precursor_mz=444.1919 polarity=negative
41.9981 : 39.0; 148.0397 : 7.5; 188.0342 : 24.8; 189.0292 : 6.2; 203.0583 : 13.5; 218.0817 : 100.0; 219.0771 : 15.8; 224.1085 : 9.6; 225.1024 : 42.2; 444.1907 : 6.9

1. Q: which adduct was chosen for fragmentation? [M-H]-
2. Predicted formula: C26H27N3O4
3. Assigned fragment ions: 225.1024 C14H13N2O-; 224.1085 C15H14NO-; 219.0771 C11H11N2O3-; 218.0817 C12H12NO3-; 203.0583 C11H9NO3-; 148.0397 C8H6NO2-; 41.9981 CNO-
4. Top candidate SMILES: O=C1CC(NC(=O)NC(c2ccccc2)c2ccccc2)CN1c1ccc(OC)c(OC)c1
5. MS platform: Orbitrap ID-X
6. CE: merged NCE 20/30/60
